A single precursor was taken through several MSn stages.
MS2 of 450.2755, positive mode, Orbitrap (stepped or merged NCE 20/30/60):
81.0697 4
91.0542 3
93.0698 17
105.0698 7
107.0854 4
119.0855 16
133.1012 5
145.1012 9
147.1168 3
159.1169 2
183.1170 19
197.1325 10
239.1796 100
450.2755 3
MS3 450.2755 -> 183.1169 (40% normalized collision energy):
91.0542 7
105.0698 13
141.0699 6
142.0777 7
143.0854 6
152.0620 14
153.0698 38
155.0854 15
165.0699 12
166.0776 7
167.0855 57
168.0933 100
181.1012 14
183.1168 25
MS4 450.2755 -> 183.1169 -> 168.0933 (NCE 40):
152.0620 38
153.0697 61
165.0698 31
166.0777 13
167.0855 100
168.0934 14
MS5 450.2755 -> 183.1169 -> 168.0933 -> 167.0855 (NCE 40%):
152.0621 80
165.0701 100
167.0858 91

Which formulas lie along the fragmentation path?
C27H36N3O3+ -(C13H21N3O3)-> C14H15+ -(CH3)-> C13H12+ -(H)-> C13H11+
1. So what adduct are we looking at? [M+H]+
2. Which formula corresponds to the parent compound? C27H35N3O3
3. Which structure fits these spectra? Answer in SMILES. c1(C23CC4CC(CC(C(=O)N5CCC6(CC5)NC(=O)N(C)C6=O)(C4)C2)C3)ccc(C)c(C)c1
